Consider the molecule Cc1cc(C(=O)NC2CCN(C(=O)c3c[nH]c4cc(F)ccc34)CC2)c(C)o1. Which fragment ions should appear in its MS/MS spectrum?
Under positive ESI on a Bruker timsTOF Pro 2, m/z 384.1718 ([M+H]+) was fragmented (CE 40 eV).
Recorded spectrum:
strong (>30%): 123.0449 162.0360 [C9H5FNO+]
medium (5-30%): 84.0820 [C5H10N+] 134.0409 [C8H5FN+] 223.1451
weak (<5%): 206.1182
Ion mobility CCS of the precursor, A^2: 196.6
